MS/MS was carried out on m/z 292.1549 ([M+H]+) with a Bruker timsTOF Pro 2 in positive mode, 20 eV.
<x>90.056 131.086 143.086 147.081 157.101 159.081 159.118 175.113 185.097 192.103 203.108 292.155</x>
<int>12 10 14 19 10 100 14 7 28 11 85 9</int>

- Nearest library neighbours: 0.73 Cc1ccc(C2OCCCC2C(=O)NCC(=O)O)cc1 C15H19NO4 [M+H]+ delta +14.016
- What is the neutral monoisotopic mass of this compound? 291.1471
- Formulas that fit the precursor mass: C16H21NO4 (+1.9 ppm), C9H18F5N5 (-2.1 ppm), C17H17N5 (-2.7 ppm), C14H18FN5O (-6.6 ppm); 17 CHNOPSFCl formulas within 10 ppm
- Provide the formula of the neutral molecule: C16H21NO4
- Determine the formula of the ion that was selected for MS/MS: C16H22NO4+
- Predicted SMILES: Cc1ccc(C2OCCCC2C(=O)N(C)CC(=O)O)cc1
